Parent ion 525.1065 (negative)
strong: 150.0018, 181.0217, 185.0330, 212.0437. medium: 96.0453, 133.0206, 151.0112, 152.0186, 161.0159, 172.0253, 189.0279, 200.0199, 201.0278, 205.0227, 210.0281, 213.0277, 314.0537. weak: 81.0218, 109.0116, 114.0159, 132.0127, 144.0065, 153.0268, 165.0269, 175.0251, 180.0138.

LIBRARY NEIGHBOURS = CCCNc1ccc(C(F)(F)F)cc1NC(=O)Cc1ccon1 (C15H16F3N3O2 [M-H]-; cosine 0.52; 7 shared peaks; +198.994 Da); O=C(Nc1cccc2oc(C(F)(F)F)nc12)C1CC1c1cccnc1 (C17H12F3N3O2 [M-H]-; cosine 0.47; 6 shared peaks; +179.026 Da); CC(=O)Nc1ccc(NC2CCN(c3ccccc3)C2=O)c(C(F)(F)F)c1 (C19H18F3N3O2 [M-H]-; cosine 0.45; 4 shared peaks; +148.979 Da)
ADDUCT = [M+HCOO]-
CANDIDATE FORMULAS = C29H15F3N2O2 (-0.6 ppm), C21H19F3N4O4S (+0.8 ppm), C25H22FN2O3PS (+2.1 ppm), C13H18ClF5N8O4 (+4.8 ppm); 230 CHNOPSFCl formulas within 5 ppm
FORMULA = C21H19F3N4O4S
GROUPS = amide; aniline nitrogen; nitro; thioether; benzene ring; trifluoromethyl
SMILES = Cc1cc(CSc2ccccc2C(=O)NCCNc2ccc(C(F)(F)F)cc2[N+](=O)[O-])on1
INSTRUMENT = Orbitrap ID-X
COLLISION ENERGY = NCE 60%
